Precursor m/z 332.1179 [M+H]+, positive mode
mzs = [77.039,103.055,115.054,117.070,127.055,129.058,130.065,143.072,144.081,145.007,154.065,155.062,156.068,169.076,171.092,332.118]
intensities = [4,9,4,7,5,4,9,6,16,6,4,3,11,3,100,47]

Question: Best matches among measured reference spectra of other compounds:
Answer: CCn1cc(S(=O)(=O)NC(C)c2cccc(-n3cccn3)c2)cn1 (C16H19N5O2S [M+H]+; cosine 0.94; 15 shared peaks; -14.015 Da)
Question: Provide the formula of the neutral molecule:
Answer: C15H17N5O2S
Question: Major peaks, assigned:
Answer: 171.092 C11H11N2+, 156.068 C10H8N2+, 103.055 C8H7+
Question: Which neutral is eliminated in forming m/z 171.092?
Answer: C4H7N3O2S
Question: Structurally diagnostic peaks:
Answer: 77.039 = phenyl
Question: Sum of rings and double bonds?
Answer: 10
Question: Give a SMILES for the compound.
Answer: CC(NS(=O)(=O)c1cnn(C)c1)c1cccc(-n2cccn2)c1
Question: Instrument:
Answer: Bruker timsTOF Pro 2
Question: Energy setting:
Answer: stepped 20/40/60 eV
Question: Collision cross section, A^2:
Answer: 172.0
